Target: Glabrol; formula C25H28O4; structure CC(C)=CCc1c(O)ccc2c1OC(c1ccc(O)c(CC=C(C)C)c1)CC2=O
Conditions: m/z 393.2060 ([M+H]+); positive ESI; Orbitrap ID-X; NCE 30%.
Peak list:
Short, below 5%: 137.060 [C8H9O2+]; 191.070 [C11H11O3+]; 281.081 [C17H13O4+]; 295.134 [C19H19O3+]; 393.206 [C25H29O4+] | Medium, 5-30%: 151.039 [C8H7O3+]; 177.055 [C10H9O3+]; 189.128 [C13H17O+]; 195.081 [C14H11O+]; 203.070 [C12H11O3+]; 205.086 [C12H13O3+]; 213.091 [C14H13O2+]; 319.134 [C21H19O3+] | Tall, above 30% of base peak: 149.023 [C8H5O3+]; 167.034; 337.144 [C21H21O4+]
